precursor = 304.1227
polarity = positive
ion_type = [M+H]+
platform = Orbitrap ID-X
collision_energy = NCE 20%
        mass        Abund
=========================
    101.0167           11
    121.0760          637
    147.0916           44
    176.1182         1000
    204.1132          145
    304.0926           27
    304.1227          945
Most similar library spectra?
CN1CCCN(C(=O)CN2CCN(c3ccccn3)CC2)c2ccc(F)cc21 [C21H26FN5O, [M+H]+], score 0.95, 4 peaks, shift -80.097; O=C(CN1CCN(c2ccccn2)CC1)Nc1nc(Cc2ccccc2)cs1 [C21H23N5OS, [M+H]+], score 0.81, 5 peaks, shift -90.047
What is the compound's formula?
C14H17N5OS
Which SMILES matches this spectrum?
O=C(CN1CCN(c2ccccn2)CC1)Nc1nccs1
